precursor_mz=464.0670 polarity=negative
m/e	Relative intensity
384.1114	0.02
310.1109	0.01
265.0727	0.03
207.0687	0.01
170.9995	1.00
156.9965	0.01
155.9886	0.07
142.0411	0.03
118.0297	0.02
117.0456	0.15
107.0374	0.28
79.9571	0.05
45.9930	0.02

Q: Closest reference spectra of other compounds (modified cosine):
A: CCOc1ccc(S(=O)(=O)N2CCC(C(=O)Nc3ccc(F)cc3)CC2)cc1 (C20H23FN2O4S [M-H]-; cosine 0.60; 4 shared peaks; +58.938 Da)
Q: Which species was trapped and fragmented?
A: [M-H]-
Q: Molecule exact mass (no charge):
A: 465.0743
Q: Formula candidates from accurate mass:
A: C21H15N5O6S (-0.1 ppm), C15H16N9O5PS (+2.2 ppm), C23H22Cl2FNO2S (+2.2 ppm), C19H20N3O7PS (-3.6 ppm); 186 CHNOPSFCl formulas within 5 ppm
Q: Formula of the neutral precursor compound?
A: C21H15N5O6S
Q: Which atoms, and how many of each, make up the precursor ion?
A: C21H14N5O6S-
Q: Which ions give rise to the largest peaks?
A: 155.9886 C6H4O3S-, 79.9571 O3S-
Q: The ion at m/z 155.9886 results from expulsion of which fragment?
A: C15H10N5O3
Q: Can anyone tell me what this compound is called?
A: PHPS1
Q: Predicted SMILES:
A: O=c1c(N=Nc2ccc(S(=O)(=O)O)cc2)c(-c2ccc([N+](=O)[O-])cc2)[nH]n1-c1ccccc1
Q: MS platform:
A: Orbitrap ID-X
Q: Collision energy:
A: 60% (normalized)
